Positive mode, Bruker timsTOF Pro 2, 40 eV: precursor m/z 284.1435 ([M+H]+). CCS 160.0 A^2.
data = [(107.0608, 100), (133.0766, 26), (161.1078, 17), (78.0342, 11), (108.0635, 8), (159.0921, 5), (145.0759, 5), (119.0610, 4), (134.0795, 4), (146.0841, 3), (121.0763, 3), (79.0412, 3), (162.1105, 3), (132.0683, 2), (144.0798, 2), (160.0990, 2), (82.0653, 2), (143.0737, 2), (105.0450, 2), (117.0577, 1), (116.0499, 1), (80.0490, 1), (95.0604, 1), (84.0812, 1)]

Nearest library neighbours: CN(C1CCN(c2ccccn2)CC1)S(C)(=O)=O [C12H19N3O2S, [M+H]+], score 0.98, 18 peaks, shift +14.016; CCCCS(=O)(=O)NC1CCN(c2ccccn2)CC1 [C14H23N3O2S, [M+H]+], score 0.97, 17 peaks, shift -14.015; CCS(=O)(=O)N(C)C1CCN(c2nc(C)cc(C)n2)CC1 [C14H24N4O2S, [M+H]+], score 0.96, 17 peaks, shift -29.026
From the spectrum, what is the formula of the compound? C13H21N3O2S
Major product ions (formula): 161.1078 C10H13N2+, 159.0921 C10H11N2+, 133.0766 C8H9N2+, 107.0608 C6H7N2+, 78.0342 C5H4N+
For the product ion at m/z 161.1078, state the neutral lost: C3H9NO2S
Deduced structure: CCN(C1CCN(c2ccccn2)CC1)S(C)(=O)=O
Identify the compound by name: N-ethyl-N-[1-(pyridin-2-yl)piperidin-4-yl]methanesulfonamide
